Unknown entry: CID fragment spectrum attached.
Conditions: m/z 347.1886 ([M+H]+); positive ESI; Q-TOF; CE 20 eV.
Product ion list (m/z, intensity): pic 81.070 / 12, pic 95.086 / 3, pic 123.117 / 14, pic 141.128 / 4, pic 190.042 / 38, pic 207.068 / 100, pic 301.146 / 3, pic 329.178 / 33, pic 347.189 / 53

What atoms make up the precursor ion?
C18H24FN4O2+
MS2 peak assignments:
329.178 C18H22FN4O+, 301.146 C16H18FN4O+, 207.068 C9H8FN4O+, 190.042 C9H5FN3O+, 141.128 C9H17O+, 123.117 C9H15+, 95.086 C7H11+, 81.070 C6H9+
Deduce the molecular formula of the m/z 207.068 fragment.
C9H8FN4O+
Candidate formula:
C18H23FN4O2
Index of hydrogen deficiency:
9
Functional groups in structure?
amide; alcohol; benzene ring; aryl fluoride
Best-matching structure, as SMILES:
C1CCCCC1C(CCO)NC(=O)c1cnn(-c2ccc(F)cc2)n1
